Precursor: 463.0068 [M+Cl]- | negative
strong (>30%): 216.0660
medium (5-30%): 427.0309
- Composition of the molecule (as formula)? C20H17BrN2O4
- Which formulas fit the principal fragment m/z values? 427.0309 C20H16BrN2O4-, 216.0660 C12H10NO3-
- Neutral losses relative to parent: ClH (hydrogen chloride) to 427.0309
- Identify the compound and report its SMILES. COC(=O)c1cc(OCC(=O)Nc2ccc(Br)cc2)c2cc(C)ccc2n1
- MS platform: Orbitrap ID-X
- CE: NCE 20
